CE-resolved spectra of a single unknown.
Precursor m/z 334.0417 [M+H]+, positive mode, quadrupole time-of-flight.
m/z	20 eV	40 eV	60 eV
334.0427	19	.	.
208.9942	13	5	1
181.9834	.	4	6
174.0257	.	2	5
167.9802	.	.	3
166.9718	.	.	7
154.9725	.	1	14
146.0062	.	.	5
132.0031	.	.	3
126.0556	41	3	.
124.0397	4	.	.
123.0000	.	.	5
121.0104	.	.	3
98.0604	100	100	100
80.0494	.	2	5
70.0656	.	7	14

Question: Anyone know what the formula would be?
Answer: C15H12ClN3O2S
Question: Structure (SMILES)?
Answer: CN1CC(c2nc(-c3sc4ccccc4c3Cl)no2)CC1=O
